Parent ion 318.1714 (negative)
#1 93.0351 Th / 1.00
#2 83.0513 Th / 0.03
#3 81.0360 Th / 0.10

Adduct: [M-H]-
Neutral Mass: 319.1784
Candidate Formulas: C18H25NO4 (+1.0 ppm), C18H26ClN3 (-8.9 ppm), C15H29NO4S (-9.6 ppm); 20 CHNOPSFCl formulas within 10 ppm
Formula: C18H25NO4
Groups: carboxylic acid, amide, benzene ring, piperidine
Smiles: O=C(O)CCCCC(=O)N1CCCC(COc2ccccc2)C1
Name: 6-oxo-6-[3-(phenoxymethyl)piperidin-1-yl]hexanoic acid
Instrument: Bruker timsTOF Pro 2
Collision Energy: 60 eV
Ccs: 176.9
